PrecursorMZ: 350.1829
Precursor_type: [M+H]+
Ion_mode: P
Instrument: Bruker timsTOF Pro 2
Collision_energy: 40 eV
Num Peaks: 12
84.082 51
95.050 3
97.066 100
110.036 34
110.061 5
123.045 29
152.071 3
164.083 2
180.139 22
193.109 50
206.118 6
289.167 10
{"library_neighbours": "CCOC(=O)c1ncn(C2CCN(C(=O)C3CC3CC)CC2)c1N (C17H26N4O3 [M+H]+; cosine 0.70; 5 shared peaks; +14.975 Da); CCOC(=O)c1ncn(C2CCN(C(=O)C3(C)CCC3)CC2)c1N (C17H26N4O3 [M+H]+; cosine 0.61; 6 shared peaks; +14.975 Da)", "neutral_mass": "349.1750", "formula": "C16H23N5O4", "groups": "carboxylic acid, amide, piperidine, imidazole", "name": "1-[4-(5-amino-4-carbamoyl-1H-imidazol-1-yl)piperidine-1-carbonyl]-2,2-dimethylcyclopropane-1-carboxylic acid", "smiles": "CC1(C)CC1(C(=O)O)C(=O)N1CCC(n2cnc(C(N)=O)c2N)CC1"}
